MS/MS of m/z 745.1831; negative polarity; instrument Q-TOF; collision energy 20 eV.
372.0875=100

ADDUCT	[2M-H]-
FORMULA	C22H15NO5
